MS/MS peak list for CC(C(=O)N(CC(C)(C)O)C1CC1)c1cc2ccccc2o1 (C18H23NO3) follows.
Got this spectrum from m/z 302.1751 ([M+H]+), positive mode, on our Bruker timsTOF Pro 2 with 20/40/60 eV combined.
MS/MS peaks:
285.1749, Intensität 34 <C18H23NO2+> / 145.0644, Intensität 100 <C10H9O+> / 115.0549, Intensität 26 <C9H7+> / 91.0545, Intensität 28 <C7H7+>
